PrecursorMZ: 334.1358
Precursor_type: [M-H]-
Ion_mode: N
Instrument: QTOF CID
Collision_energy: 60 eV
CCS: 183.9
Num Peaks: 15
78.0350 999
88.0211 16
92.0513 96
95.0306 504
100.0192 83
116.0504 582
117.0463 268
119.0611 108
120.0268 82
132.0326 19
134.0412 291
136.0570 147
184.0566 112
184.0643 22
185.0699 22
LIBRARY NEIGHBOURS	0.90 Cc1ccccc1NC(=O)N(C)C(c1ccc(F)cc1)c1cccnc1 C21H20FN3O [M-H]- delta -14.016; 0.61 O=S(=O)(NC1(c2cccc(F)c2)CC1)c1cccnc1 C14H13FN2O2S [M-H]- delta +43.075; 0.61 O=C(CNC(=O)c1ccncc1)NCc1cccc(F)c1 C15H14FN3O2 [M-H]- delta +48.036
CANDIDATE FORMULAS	C20H18FN3O (-0.9 ppm), C12H22FN5O3S (+1.0 ppm), C10H22ClN9S (+7.0 ppm), C14H20F3N3O3 (-7.8 ppm); 46 CHNOPSFCl formulas within 10 ppm
FORMULA	C20H18FN3O
RDBE	13
SMILES	CN(C(=O)Nc1ccccc1)C(c1ccc(F)cc1)c1cccnc1
